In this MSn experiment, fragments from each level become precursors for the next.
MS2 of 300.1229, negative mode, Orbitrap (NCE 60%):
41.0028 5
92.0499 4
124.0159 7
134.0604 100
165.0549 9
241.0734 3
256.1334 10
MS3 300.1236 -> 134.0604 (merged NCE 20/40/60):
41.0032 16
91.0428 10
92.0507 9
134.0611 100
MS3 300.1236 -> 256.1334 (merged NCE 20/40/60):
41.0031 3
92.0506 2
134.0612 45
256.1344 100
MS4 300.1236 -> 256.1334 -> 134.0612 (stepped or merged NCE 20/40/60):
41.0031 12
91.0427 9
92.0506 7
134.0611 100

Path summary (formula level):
C17H18NO4- -(C9H10O3)-> C8H8NO-
C17H18NO4- -(CO2)-> C16H18NO2- -(C8H10O)-> C8H8NO-
How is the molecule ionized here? [M-H]-. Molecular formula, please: C17H19NO4. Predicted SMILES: CC(=O)c1cccc(NC(=O)C2C3CCC(C3)C2C(=O)O)c1.
